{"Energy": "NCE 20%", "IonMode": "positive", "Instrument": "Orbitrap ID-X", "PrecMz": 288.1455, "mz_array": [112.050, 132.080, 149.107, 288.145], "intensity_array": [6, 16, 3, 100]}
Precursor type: [M+H]+. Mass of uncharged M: 287.1382. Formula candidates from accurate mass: C14H17N5O2 (0.0 ppm), C10H22FNO7 (+0.7 ppm), C14H25NOS2 (+1.6 ppm), C9H20F3N5S (-3.2 ppm); 10 CHNOPSFCl formulas within 5 ppm. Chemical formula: C14H17N5O2. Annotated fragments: 149.107 C9H13N2+, 132.080 C9H10N+, 112.050 C4H6N3O+. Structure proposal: C1(c2cccnc2)CCCN1C(=O)Cn1ncn(C)c1=O.
